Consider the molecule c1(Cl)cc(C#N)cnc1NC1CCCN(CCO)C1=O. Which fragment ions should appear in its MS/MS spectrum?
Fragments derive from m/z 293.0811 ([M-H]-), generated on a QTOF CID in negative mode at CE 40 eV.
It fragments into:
strong (>30%): 116.025 [C6H2N3-] 118.041 [C6H4N3-] 142.041 [C8H4N3-] 143.061 [C9H7N2-] 152.001 [C6H3ClN3-]
medium (5-30%): 66.035 [C4H4N-] 91.030 [C5H3N2-] 103.030 [C6H3N2-] 117.052 142.051 144.057 [C8H6N3-] 157.028 168.055 170.073 [C10H8N3-] 213.080 249.058 293.083 [C13H14ClN4O2-]
weak (<5%): 119.060 [C7H7N2-] 132.059
CCS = 165.7
